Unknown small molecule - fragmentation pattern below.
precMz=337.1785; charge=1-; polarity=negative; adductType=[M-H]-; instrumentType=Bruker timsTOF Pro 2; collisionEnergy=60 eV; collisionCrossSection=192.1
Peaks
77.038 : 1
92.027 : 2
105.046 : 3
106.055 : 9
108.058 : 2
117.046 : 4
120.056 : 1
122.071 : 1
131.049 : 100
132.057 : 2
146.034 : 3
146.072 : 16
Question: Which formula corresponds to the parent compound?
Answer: C18H22N6O
Question: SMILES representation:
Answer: CN1C(=O)CC(CNc2nc3ccccc3n2C)C1c1nccn1C
